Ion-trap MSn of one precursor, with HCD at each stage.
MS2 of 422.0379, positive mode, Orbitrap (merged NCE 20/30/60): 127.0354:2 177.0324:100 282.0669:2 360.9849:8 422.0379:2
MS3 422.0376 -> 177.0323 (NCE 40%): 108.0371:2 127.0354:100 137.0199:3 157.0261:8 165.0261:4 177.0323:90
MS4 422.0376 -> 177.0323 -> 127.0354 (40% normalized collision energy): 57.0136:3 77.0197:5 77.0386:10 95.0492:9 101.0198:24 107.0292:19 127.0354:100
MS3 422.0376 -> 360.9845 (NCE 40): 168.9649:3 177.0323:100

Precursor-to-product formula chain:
C17H17BrF4NO2+ -(C9H12BrNO2)-> C8H5F4+ -(CF2)-> C7H5F2+
C17H17BrF4NO2+ -(C2H7NO)-> C15H10BrF4O+
ADDUCT: [M+H]+
FORMULA: C17H16BrF4NO2
NAME: USP25/28 inhibitor AZ1
SMILES: OCCNCc1cc(Br)ccc1OCc1ccc(F)c(C(F)(F)F)c1
